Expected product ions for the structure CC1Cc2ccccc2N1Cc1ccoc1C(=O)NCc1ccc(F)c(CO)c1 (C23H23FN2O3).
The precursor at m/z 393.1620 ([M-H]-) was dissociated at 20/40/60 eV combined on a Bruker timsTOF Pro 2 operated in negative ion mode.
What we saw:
116.051; 10 [C8H6N-] | 122.041; 11 [C7H5FN-] | 130.066; 6 [C9H8N-] | 132.082; 8 [C9H10N-] | 142.066; 8 [C10H8N-] | 144.082; 18 [C10H10N-] | 150.036; 69 [C8H5FNO-] | 180.047; 52 [C9H7FNO2-] | 212.107; 6 [C14H14NO-] | 393.162; 100 [C23H22FN2O3-]
Collision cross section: 200.5
